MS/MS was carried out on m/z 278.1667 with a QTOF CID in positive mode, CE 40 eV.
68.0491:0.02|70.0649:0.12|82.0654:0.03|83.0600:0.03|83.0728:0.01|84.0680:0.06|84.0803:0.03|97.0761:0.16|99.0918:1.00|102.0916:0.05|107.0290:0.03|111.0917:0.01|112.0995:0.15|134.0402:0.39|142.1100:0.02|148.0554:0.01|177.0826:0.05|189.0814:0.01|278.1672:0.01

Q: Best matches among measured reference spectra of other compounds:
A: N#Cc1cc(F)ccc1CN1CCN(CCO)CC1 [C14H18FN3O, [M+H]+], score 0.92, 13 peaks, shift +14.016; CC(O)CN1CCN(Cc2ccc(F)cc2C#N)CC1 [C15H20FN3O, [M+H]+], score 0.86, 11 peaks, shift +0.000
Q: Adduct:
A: [M+H]+
Q: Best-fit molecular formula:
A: C15H20FN3O
Q: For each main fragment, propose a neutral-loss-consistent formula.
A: 177.0826 C10H10FN2+; 134.0402 C8H5FN+; 112.0995 C6H12N2+; 102.0916 C5H12NO+; 99.0918 C5H11N2+; 97.0761 C5H9N2+; 84.0680 C4H8N2+; 70.0649 C4H8N+
Q: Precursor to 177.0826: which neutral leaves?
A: C5H11NO
Q: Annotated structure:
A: COCCN1CCN(Cc2ccc(F)cc2C#N)CC1
